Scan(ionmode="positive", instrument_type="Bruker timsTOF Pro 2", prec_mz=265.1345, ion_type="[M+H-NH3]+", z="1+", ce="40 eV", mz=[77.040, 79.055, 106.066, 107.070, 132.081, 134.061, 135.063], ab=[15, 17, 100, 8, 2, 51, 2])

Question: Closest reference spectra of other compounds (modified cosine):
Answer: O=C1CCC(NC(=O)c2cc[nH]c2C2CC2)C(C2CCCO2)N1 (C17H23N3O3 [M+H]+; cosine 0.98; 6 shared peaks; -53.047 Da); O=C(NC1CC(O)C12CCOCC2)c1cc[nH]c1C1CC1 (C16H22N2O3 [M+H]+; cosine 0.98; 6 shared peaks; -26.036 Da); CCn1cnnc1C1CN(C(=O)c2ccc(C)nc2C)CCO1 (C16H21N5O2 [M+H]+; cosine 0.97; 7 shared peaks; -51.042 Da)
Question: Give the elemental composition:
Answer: C17H19N3O
Question: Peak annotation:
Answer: 134.061 C8H8NO+, 106.066 C7H8N+, 79.055 C6H7+, 77.040 C6H5+
Question: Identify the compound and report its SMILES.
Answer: Cc1ccc(C(=O)NC2Cc3ccccc3C2N)c(C)n1
